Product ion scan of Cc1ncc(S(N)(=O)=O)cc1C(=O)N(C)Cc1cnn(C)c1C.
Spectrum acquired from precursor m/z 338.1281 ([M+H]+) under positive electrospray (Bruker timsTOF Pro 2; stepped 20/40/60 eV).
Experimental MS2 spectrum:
92.050; 5% [C6H6N+]
109.077; 100% [C6H9N2+]
120.045; 3% [C7H6NO+]
138.103; 15% [C7H12N3+]
159.092; 4%
171.023; 6%
187.087; 3%
199.018; 19% [C7H7N2O3S+]
201.034; 5% [C7H9N2O3S+]
230.060; 3% [C8H12N3O3S+]
295.087; 6%
338.129; 86% [C14H20N5O3S+]
Collision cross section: 169.3
